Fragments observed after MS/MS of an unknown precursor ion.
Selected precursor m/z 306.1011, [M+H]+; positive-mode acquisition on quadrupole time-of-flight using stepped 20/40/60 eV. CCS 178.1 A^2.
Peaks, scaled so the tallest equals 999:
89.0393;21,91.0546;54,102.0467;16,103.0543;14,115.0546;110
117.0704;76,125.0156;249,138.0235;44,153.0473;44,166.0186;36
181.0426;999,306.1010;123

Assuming [M+H]+, subtracting the adduct gives 306.1011 - 1.0073 = 305.0938 Da for the neutral.
formula_candidates=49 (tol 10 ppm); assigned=C15H16ClN3O2; error=+2.4 ppm; rdbe=9
Fragment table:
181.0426 C10H10ClO+, loss of C5H7N3O
153.0473 C9H10Cl+, loss of C6H7N3O2
138.0235 C8H7Cl+, loss of C7H10N3O2
125.0156 C7H6Cl+, loss of C8H11N3O2; chlorobenzyl
117.0704 C9H9+, loss of C6H8ClN3O2
115.0546 C9H7+, loss of C6H10ClN3O2
91.0546 C7H7+, loss of C8H10ClN3O2; benzyl/tropylium
Fragmentation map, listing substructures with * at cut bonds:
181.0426 *C(=O)c1ccc(C(C)C)c(Cl)c1
153.0473 *c1ccc(C(C)C)c(Cl)c1
117.0704 *c1ccc(C(C)C)c(*)c1
115.0546 *c1ccc(C(C)C)c(*)c1
Match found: C15H16ClN3O2 / Cc1cc(NC(=O)c2ccc(C(C)C)c(Cl)c2)nc(=O)[nH]1
